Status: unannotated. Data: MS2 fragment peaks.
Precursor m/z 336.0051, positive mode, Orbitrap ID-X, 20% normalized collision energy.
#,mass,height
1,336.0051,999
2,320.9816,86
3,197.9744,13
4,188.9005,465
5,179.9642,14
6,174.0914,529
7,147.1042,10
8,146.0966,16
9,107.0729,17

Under [M+H]+, neutral M equals 336.0051 - 1.0073 = 334.9978 Da.
Elemental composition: C15H14BrNOS, -0.4 ppm, RDBE 9.
Main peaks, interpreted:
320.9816 C14H12BrNOS+, loss of a methyl radical (CH3)
188.9005 C5H2BrOS+, loss of C10H13N
174.0914 C11H12NO+, loss of C4H3BrS
Which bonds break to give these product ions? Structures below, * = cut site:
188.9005 *C(=O)c1ccc(Br)s1
174.0914 *C(=O)C=Cc1ccc(N(C)C)cc1
Note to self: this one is CN(C)c1ccc(C=CC(=O)c2ccc(Br)s2)cc1, C15H14BrNOS.
Note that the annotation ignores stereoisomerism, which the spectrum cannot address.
